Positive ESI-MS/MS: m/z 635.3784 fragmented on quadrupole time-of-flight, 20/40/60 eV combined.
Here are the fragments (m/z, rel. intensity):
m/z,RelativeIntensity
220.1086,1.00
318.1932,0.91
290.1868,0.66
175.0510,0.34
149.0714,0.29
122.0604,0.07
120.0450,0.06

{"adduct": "[2M+H]+", "neutral_mass": "317.1852", "precursor_ion": "C32H47N10O4+", "formula": "C16H23N5O2", "groups": "amide; methoxy; benzene ring", "smiles": "COc1ccc(C(=O)N(CC)C(C)C(C)C)cc1-n1cnnn1"}
